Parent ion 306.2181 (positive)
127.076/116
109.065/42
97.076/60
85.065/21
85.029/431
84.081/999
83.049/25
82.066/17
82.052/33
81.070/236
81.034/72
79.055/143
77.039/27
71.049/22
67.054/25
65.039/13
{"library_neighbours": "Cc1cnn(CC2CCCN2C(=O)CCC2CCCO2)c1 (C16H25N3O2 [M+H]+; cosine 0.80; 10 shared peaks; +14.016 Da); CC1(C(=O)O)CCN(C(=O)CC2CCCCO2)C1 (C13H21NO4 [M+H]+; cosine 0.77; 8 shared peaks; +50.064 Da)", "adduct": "[M+H]+", "neutral_mass": "305.2103", "formula": "C17H27N3O2", "fragments": "127.076 C7H11O2+; 109.065 C7H9O+; 97.076 C5H9N2+; 85.029 C4H5O2+; 84.081 C5H10N+; 81.070 C6H9+; 81.034 C5H5O+; 79.055 C6H7+", "smiles": "C1(CCC(=O)N2CCCC(n3ccnc3CC)C2)CCCO1", "instrument": "Bruker timsTOF Pro 2", "collision_energy": "60 eV", "ccs": "173.5"}
